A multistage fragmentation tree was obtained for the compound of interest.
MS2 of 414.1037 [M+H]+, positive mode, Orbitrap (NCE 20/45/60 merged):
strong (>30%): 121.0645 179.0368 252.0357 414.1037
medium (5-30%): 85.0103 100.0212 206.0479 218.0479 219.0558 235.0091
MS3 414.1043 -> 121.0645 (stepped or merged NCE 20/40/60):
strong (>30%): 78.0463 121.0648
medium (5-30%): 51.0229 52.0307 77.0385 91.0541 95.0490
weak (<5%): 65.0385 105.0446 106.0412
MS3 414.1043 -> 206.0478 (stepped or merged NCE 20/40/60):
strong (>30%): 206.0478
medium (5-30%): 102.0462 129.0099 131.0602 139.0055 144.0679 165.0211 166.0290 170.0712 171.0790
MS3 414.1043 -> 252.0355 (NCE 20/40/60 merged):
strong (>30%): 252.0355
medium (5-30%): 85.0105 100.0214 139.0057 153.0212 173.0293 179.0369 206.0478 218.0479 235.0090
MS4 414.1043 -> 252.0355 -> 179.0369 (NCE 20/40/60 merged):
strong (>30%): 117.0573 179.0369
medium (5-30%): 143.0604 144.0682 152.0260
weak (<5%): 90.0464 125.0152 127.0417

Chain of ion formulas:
C21H21ClN3O2S+ -(C13H12ClN3OS)-> C8H9O+
C21H21ClN3O2S+ -(C11H12O2S)-> C10H9ClN3+
C21H21ClN3O2S+ -(C10H10O2)-> C11H11ClN3S+
1. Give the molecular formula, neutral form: C21H20ClN3O2S
2. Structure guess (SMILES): c1(Cl)ccc(-n2nc3c(c2NC(=O)CCc2ccc(OC)cc2)CSC3)cc1
